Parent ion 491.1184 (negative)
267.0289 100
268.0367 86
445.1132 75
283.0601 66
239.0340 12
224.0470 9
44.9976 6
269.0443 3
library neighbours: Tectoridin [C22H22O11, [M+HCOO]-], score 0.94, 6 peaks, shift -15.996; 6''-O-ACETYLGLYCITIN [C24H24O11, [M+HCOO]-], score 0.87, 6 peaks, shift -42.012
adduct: [M+HCOO]-
formula: C22H22O10
class: Flavonoids
name: Oroxylin 7-O-glucoside
smiles: C1(O)C(CO)OC(Oc2cc3oc(-c4ccccc4)cc(=O)c3c(O)c2OC)C(O)C1O
instrument: Orbitrap ID-X
collision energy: stepped or merged NCE 15/20/60
